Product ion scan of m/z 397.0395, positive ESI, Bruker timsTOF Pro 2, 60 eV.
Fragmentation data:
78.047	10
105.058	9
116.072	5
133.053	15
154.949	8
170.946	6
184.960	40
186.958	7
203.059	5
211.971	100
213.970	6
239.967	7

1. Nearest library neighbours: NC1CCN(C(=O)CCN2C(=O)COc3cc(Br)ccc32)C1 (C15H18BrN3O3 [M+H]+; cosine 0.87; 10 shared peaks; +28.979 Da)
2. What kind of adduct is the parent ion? [M+H]+
3. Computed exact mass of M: 396.0321
4. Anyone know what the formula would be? C16H17BrN2O5
5. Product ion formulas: 211.971 C8H7BrNO+, 184.960 C7H6BrO+, 133.053 C8H7NO+, 105.058 C7H7N+, 78.047 C6H6+
6. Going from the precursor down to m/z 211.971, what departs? C8H11NO4
7. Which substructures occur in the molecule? carboxylic acid; amide; lactam; benzene ring; pyrrolidine; aryl bromide
8. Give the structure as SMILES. O=C(O)C1CCN(C(=O)CCN2C(=O)COc3cc(Br)ccc32)C1
